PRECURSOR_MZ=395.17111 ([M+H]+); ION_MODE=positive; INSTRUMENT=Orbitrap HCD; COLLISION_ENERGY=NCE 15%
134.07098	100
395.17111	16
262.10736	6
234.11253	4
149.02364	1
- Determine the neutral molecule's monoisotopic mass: 394.1641
- Which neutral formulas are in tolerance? C21H22N4O4 (-0.7 ppm), C12H28ClFN4O7 (+2.0 ppm), C11H28FN4O8P (+2.4 ppm); 60 CHNOPSFCl formulas within 5 ppm
- So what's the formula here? C21H22N4O4
- Predicted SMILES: CCC(C)C(NC(=O)c1ccc2c(c1)OCO2)C(=O)Nc1nc2ccccc2[nH]1
- What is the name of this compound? N-(1H-1,3-BENZODIAZOL-2-YL)-2-[(2H-1,3-BENZODIOXOL-5-YL)FORMAMIDO]-3-METHYLPENTANAMIDE
